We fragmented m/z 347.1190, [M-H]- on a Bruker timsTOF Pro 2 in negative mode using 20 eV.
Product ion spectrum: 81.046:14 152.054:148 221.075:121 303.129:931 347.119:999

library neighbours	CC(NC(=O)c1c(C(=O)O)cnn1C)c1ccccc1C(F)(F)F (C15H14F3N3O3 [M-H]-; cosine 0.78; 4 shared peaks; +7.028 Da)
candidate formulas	C14H14F2N8O (+1.2 ppm), C16H20N4O3S (+1.9 ppm), C15H24O7S (+5.8 ppm); 87 CHNOPSFCl formulas within 10 ppm
formula	C16H20N4O3S
fragments	303.129 C15H19N4OS-; 221.075 C11H13N2OS-; 152.054 C8H10NS-
smiles	CC(NC(=O)c1c(C(=O)O)cnn1C)c1nc2c(s1)CCCCC2
